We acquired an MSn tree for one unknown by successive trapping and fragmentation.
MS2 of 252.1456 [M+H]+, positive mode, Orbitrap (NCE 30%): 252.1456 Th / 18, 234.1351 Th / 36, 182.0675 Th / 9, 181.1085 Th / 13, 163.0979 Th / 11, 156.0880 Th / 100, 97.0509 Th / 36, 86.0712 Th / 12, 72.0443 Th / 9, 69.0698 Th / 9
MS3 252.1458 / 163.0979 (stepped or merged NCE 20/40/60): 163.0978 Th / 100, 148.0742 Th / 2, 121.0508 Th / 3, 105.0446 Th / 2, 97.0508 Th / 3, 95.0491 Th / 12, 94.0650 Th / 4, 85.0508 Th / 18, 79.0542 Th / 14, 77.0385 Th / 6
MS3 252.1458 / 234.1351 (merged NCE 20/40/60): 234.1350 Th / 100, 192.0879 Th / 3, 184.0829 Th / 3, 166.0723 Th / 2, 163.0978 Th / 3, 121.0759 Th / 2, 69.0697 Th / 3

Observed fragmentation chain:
C11H18N5O2+, minus C3H7NO2 gives C8H11N4+
C11H18N5O2+, minus H2O gives C11H16N5O+
From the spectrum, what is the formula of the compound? C11H17N5O2. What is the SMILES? C(=O)(Cn1cnc(NC(=O)CCC2CC2)n1)NC.
